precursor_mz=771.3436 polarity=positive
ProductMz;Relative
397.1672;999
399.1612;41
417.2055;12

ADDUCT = [2M+Na]+
NEUTRAL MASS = 374.1776
FORMULA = C19H26N4O2S
INSTRUMENT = Bruker timsTOF Pro 2
COLLISION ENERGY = 40 eV
CCS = 265.1
